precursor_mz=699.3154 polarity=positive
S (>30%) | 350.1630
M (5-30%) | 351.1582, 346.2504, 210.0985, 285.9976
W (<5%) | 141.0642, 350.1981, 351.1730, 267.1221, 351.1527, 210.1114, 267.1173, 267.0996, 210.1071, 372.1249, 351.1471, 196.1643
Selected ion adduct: [2M+H]+
Molecular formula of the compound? C19H19N5O2
Top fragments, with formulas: 350.1630 C19H20N5O2+, 267.1221 C15H15N4O+
Functional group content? amide, urea, benzene ring, imidazole
Structure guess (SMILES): C(=O)(CNC(=O)NC1CC1)Nc1cccc(-c2nc3ccccc3[nH]2)c1
Instrument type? Bruker timsTOF Pro 2
Collision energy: 40 eV
Collision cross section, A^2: 257.6
